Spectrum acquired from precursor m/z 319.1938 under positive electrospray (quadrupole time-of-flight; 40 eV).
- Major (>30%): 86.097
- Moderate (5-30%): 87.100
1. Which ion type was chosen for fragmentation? [M+H]+
2. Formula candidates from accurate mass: C17H23FN4O (+2.9 ppm), C18H32Cl2 (-5.0 ppm), C14H27FN4OS (-7.7 ppm), C16H31ClN2S (-9.8 ppm); 18 CHNOPSFCl formulas within 10 ppm
3. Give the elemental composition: C17H23FN4O
4. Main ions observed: 86.097 C5H12N+
5. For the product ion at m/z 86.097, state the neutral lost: C12H12FN3O
6. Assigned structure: C(#N)c1cc(F)ccc1N1CCN(C(=O)CN(CC)CC)CC1
